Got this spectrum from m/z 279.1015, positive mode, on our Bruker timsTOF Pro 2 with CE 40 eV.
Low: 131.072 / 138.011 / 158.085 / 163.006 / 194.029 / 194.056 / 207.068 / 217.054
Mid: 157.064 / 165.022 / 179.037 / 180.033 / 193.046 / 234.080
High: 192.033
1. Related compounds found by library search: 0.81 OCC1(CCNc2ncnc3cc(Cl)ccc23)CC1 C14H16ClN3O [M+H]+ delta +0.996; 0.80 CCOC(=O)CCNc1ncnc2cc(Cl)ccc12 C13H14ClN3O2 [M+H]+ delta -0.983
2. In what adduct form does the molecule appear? [M+H]+
3. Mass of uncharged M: 278.0934
4. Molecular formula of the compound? C13H15ClN4O
5. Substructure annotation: amide, benzene ring, pyrimidine, aryl chloride
6. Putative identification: 3-[(7-chloroquinazolin-4-yl)amino]-2,2-dimethylpropanamide
7. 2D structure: CC(C)(CNc1ncnc2cc(Cl)ccc12)C(N)=O
